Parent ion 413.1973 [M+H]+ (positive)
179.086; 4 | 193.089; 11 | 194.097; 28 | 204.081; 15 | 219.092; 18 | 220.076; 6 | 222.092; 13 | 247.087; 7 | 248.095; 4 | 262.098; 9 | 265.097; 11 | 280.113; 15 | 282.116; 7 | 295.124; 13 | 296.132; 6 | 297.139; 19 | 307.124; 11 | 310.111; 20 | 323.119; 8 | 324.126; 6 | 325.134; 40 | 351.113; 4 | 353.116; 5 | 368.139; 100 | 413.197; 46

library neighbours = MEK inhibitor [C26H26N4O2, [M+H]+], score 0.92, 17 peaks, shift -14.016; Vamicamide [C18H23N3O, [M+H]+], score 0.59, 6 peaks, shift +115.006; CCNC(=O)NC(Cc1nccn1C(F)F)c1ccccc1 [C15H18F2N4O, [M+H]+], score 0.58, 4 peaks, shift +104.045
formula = C25H24N4O2
smiles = CN(C)Cc1cccc(N=C(c2ccccc2)c2c(O)[nH]c3cc(C(N)=O)ccc23)c1
instrument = Orbitrap ID-X, MSn scans merged into one pseudo-MS2
collision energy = merged NCE 20/30/40/60
